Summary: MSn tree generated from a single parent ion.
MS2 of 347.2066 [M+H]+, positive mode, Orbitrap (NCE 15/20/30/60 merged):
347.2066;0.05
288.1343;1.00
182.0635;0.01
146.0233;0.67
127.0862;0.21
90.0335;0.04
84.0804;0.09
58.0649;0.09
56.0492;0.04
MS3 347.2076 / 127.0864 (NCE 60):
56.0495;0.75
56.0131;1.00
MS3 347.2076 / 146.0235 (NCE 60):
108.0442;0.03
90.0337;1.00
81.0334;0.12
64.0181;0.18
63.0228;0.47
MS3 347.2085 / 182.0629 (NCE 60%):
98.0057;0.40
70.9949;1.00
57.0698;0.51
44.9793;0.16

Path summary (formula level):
C18H27N4O3+, minus C12H16N2O2 gives C6H11N2O+
C18H27N4O3+, minus C10H23N3O gives C8H4NO2+
{"formula": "C18H26N4O3", "smiles": "CC(=O)N1CCCN(C(=O)Nc2ccc(C(=O)NC(C)C)cc2)CC1"}
